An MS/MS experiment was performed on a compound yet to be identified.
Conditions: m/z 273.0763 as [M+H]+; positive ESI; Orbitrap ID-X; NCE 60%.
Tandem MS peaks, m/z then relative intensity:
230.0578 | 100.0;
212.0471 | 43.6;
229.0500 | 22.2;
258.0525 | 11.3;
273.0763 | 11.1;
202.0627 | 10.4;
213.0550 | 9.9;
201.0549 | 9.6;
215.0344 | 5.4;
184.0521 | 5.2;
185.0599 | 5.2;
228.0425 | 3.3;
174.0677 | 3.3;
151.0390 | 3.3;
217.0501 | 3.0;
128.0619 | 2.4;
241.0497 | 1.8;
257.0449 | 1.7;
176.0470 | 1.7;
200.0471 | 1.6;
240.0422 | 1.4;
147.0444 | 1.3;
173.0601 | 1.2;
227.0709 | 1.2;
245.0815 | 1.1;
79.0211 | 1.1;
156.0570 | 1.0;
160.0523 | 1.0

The [M+H]+ assignment implies a neutral mass of 273.0763 - 1.0073 = 272.0690 Da.
Only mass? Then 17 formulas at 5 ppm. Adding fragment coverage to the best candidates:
C8H12N6O3S -0.5 ppm, 8%
C7H14ClFN4O4 +1.0 ppm, 89%
C15H12O5 +2.0 ppm, 100%
C13H14F2O2S +2.8 ppm, 95%
C15H12O5 was retained as the molecular formula: +2.0 ppm, RDBE 10, best fragment agreement.
My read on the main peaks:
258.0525 C14H10O5+, loss of a methyl radical (CH3)
230.0578 C13H10O4+, loss of C2H3O
229.0500 C13H9O4+, loss of C2H4O
215.0344 C12H7O4+, loss of C3H6O
213.0550 C13H9O3+, loss of C2H4O2
212.0471 C13H8O3+, loss of C2H5O2
201.0549 C12H9O3+, loss of C3H4O2
185.0599 C12H9O2+, loss of C3H4O3
184.0521 C12H8O2+, loss of C3H5O3
Q: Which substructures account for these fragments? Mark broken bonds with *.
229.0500 *c1cc(O)c2c(=O)c3c(*)cc(O)cc3oc2c1
Natural-product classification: Polyketides / Xanthones / Methyl xanthones
It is Griseoxanthone C, C15H12O5; SMILES string COc1cc(O)c2c(=O)c3c(C)cc(O)cc3oc2c1.
